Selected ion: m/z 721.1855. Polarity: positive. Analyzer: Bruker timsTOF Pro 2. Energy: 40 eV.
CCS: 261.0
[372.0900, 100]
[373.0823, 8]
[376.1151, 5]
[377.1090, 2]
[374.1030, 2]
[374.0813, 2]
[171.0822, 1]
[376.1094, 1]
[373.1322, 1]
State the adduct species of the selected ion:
[2M+Na]+
What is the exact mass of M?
349.0997
Which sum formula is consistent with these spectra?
C18H15N5OS
Product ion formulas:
372.0900 C18H15N5NaOS+
